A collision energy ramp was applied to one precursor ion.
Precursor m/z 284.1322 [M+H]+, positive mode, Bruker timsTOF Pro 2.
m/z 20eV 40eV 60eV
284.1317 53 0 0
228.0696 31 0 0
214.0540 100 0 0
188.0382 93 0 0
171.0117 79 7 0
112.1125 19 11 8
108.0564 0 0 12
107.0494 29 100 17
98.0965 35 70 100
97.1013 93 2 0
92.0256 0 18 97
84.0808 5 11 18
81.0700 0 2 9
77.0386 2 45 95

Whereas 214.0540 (C9H12NO3S+) is the most intense fragment under gentle conditions, 98.0965 (C6H12N+) prevails under harsh ones.
Q: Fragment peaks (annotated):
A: 228.0696 C10H14NO3S+, 214.0540 C9H12NO3S+, 188.0382 C7H10NO3S+, 171.0117 C7H7O3S+, 112.1125 C7H14N+, 108.0564 C7H8O+, 107.0494 C7H7O+, 98.0965 C6H12N+
Q: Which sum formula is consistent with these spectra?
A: C14H21NO3S
Q: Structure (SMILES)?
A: COc1cccc(S(=O)(=O)N2C(C)CCCC2C)c1
Q: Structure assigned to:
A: 1-(3-methoxybenzenesulfonyl)-2,6-dimethylpiperidine
